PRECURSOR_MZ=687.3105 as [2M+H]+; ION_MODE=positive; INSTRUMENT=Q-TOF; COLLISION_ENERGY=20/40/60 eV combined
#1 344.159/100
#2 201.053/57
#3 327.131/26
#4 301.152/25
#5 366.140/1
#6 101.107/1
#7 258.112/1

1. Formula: C16H20F3N3O2
2. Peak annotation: 301.152 C15H20F3N2O+
3. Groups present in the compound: amide, urea, benzene ring, trifluoromethyl
4. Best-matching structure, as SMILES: NC(=O)N1CCCN(C(=O)c2ccc(CCC(F)(F)F)cc2)CC1
